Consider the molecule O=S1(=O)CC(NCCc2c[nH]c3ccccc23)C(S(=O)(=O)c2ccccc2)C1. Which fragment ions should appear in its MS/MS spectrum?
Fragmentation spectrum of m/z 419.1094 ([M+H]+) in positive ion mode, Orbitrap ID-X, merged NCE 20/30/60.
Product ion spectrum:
117.0695	69
132.0803	108	C9H10N+
143.0726	42	C10H9N+
144.0803	999	C10H10N+
288.0356	24	C11H14NO4S2+
